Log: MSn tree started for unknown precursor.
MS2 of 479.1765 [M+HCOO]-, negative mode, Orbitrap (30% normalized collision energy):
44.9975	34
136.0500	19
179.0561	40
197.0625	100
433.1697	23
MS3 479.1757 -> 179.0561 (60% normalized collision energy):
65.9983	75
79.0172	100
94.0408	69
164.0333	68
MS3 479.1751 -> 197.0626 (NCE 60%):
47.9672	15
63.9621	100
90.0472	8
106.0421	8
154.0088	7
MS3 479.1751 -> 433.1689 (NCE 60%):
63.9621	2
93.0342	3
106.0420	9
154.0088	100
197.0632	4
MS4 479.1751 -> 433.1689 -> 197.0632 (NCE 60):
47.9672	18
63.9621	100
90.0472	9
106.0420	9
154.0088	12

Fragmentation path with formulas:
C22H28FN4O5S- -(CH2O2)-> C21H26FN4O3S- -(C11H13FN4O)-> C10H13O2S-
FORMULA	C21H27FN4O3S
SMILES	CC(C)S(=O)(=O)c1ccc(CC(=O)NCC2CCN(c3ncc(F)cn3)CC2)cc1
